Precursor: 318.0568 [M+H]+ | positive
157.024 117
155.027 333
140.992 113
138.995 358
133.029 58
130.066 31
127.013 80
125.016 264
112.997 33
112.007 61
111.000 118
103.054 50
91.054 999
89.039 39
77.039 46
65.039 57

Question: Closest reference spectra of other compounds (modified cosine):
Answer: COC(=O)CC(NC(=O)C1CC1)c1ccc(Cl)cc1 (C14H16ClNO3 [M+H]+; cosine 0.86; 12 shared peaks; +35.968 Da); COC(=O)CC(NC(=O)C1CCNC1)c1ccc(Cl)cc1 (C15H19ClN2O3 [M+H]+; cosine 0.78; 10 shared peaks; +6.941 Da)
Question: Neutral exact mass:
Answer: 317.0489
Question: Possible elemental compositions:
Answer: C11H10ClF2N5O2 (+1.3 ppm), C13H16ClNO4S (+2.1 ppm), C11H18ClF2NOS2 (+2.8 ppm), C22H7NO2 (+5.8 ppm); 72 CHNOPSFCl formulas within 10 ppm
Question: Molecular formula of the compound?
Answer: C13H16ClNO4S
Question: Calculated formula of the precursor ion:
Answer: C13H17ClNO4S+
Question: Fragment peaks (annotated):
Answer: 155.027 C8H8ClO+, 138.995 C7H4ClO+, 133.029 C8H5O2+, 125.016 C7H6Cl+, 111.000 C6H4Cl+, 103.054 C8H7+, 91.054 C7H7+, 77.039 C6H5+
Question: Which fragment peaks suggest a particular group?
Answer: 125.016 = chlorobenzyl, 91.054 = benzyl/tropylium, 77.039 = phenyl
Question: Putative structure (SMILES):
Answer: COC(=O)C(c1cccc(Cl)c1)N1CCS(=O)(=O)CC1
Question: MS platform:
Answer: Bruker timsTOF Pro 2
Question: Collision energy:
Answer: 60 eV
Question: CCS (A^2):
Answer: 171.6
